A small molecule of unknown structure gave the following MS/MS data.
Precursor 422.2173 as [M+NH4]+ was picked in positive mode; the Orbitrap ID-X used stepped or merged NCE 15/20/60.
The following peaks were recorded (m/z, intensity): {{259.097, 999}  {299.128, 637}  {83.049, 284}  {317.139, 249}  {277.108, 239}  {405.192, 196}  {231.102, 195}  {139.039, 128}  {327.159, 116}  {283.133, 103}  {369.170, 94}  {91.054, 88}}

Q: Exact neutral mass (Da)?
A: 404.1835
Q: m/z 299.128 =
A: C18H19O4+
Q: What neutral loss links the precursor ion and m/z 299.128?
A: C4H13NO3
Q: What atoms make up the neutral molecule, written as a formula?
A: C22H28O7
Q: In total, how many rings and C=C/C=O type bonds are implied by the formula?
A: 9
Q: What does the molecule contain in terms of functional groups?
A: alcohol; methoxy
Q: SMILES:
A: C12(C)C(OC(C=CC=CC=Cc3oc(=O)cc(OC)c3C)C1O)OC(C)C2(C)O
Q: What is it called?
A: Asteltoxin C
Q: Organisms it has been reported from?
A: Pochonia bulbillosa
